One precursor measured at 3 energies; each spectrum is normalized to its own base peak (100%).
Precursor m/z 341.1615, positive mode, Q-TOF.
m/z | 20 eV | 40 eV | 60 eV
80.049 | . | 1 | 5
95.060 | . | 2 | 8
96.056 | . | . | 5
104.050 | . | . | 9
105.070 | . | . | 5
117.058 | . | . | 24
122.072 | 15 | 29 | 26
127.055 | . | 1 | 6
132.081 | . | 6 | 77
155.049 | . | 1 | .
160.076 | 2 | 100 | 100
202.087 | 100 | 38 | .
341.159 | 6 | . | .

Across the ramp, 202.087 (C12H12NO2+) is the base peak at the low end and 160.076 (C10H10NO+) at the high end.
Ionized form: [M+H]+
What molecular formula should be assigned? C18H20N4O3
Which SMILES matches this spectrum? CC(=O)N1CCCc2cc(C(=O)OCCNc3ncccn3)ccc21
Which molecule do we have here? 2-[(pyrimidin-2-yl)amino]ethyl 1-acetyl-1,2,3,4-tetrahydroquinoline-6-carboxylate
